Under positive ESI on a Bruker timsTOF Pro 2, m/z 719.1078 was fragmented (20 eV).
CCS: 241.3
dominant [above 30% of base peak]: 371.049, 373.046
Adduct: [2M+Na]+
Formula: C16H11ClF2N4O
